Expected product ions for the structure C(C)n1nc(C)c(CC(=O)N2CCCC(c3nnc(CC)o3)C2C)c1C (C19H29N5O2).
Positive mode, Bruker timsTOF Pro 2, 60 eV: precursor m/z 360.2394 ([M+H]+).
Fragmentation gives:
153.1035 ... 18.3
137.1082 ... 56.8
109.0770 ... 100.0
82.0659 ... 2.3
Ion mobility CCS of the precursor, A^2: 184.3
